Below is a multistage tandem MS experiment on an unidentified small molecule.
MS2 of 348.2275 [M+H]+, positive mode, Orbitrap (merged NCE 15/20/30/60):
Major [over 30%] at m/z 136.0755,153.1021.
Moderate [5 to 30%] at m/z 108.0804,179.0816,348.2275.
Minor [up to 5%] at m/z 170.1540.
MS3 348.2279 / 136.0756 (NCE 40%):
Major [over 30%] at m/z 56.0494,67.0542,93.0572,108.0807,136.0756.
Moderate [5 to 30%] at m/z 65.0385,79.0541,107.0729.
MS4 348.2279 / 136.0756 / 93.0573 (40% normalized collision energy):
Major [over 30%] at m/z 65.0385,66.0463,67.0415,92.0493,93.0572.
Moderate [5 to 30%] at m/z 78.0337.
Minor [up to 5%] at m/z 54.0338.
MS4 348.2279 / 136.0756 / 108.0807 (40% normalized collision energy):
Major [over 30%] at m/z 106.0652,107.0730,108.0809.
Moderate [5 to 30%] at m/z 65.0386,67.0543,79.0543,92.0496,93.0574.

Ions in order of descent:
C19H30N3O3+, minus C11H20N2O2 gives C8H10NO+, minus C2H3O gives C6H7N+
C19H30N3O3+, minus C11H20N2O2 gives C8H10NO+, minus CO gives C7H10N+
{"formula": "C19H29N3O3", "smiles": "Cc1ccc(CNC(=O)NC2CCC3(CCOCC3)CC2)c(=O)n1C"}
